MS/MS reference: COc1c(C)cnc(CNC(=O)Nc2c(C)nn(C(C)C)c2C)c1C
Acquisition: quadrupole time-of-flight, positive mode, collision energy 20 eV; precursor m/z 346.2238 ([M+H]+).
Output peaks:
Mass	Height
138.067	2
150.092	11
154.134	9
167.119	100
180.114	45
193.098	48
346.225	29
Collision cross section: 191.6
